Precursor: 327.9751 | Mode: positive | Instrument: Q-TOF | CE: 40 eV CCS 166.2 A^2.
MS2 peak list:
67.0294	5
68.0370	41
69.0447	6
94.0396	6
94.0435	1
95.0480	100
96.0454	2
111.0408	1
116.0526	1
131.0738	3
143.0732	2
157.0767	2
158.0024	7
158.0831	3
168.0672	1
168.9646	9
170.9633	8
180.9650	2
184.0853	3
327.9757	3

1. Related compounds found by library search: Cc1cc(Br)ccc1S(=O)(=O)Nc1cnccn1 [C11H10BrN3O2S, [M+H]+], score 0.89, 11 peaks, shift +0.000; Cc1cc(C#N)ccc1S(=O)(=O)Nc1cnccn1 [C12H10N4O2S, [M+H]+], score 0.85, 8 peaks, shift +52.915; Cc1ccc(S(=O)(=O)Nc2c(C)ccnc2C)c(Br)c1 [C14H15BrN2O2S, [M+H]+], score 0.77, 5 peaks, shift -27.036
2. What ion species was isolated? [M+H]+
3. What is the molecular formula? C11H10BrN3O2S
4. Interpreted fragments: 168.9646 C7H6Br+; 158.0024 C4H4N3O2S+; 94.0396 C4H4N3+
5. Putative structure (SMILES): Cc1c(Br)cccc1S(=O)(=O)Nc1cnccn1
